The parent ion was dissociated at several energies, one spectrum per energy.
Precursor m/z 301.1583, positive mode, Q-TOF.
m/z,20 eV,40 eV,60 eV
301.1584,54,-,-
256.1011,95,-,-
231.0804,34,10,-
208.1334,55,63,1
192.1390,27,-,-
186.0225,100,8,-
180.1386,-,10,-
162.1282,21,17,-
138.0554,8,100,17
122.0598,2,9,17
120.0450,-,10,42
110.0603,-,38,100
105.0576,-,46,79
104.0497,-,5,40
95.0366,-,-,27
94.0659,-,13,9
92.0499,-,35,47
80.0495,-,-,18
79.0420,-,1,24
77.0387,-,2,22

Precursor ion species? [M+H]+
Fragment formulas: 256.1011 C12H18NO3S+; 231.0804 C9H15N2O3S+; 192.1390 C12H18NO+; 186.0225 C7H8NO3S+; 180.1386 C11H18NO+; 162.1282 C11H16N+; 122.0598 C7H8NO+; 120.0450 C7H6NO+
Give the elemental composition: C14H24N2O3S
Library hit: 4-[(2,2-dimethylpropyl)amino]-2-methoxy-N,N-dimethylbenzene-1-sulfonamide
Q: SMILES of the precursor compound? COc1cc(NCC(C)(C)C)ccc1S(=O)(=O)N(C)C
